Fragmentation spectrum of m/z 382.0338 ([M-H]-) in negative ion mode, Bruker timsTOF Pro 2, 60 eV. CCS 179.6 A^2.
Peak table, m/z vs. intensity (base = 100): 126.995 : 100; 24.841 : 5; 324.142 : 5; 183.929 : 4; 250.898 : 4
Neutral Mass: 383.0406
Precursor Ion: C14H15ClF2NO5S-
Fragments: 126.995 C6H4ClO-
Formula: C14H16ClF2NO5S
Rdbe: 6
Groups: carboxylic acid; sulfonamide; benzene ring; piperidine; aryl chloride
Smiles: O=C(O)CC1CCCN(S(=O)(=O)c2cc(Cl)ccc2OC(F)F)C1
